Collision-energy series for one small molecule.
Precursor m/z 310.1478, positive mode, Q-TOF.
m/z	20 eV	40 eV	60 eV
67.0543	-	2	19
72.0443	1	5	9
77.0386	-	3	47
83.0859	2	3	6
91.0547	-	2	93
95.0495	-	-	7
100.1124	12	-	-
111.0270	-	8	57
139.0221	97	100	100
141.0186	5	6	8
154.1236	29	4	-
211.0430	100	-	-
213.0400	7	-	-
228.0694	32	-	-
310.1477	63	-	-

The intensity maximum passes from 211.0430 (C10H11O3S+) at low energy to 139.0221 (C7H7OS+) at high energy.
1. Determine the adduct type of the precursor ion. [M+H]+
2. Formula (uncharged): C16H23NO3S
3. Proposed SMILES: Cc1ccc(S(=O)(=O)CCC(=O)NC2CCCCC2)cc1
